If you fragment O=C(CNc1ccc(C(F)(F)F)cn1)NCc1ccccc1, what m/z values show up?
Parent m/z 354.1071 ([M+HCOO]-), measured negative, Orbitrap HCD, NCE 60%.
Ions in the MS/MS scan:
mz: [44.9980,68.9957,94.0100,114.0163,115.0305,126.0164,128.0320,134.0289,135.0367,143.0430,146.0227,155.0430,161.0336,173.0537,175.0493,201.0288]
intensity: [98,93,4,15,4,6,22,7,19,18,34,100,73,10,11,13]
label: [null,"CF3-",null,null,"C7H3N2-","C6H2F2N-","C6H4F2N-","C7H3FN2-","C7H4FN2-","C6H5F2N2-","C6H3F3N-","C7H5F2N2-","C6H4F3N2-",null,"C7H6F3N2-","C8H4F3N2O-"]
